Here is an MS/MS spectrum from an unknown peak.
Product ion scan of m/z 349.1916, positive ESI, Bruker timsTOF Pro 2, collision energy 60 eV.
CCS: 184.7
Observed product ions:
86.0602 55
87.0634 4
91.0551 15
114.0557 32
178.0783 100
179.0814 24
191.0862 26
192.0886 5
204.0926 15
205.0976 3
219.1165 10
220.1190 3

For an [M+H]+ ion, the uncharged species has mass 349.1916 - 1.0073 = 348.1843 Da.
Note: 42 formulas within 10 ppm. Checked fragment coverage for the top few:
C22H24N2O2 +1.6 ppm, 98%
C15H21FN8O +6.0 ppm, 90%
C18H20N8 +9.3 ppm, 88%
The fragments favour C22H24N2O2 (+1.6 ppm; RDBE 12).
Breaking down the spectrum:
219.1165 C17H15+, loss of C5H10N2O2
204.0926 C16H12+, loss of C6H13N2O2
191.0862 C15H11+, loss of C7H14N2O2
178.0783 C14H10+, loss of C8H15N2O2
114.0557 C5H8NO2+, loss of C17H17N
91.0551 C7H7+, loss of C15H18N2O2; benzyl/tropylium
86.0602 C4H8NO+, loss of C18H17NO
Explained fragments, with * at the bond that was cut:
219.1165 *CC1CC2c3ccccc3C1c1ccccc12
204.0926 *C1CC2c3ccccc3C1c1ccccc12
191.0862 *CC1c2ccccc2C(*)c2ccccc21
178.0783 *C1c2ccccc2C(*)c2ccccc21
In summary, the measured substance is CC(=O)N(C)CC(=O)NCC1CC2c3ccccc3C1c1ccccc12, of composition C22H24N2O2.
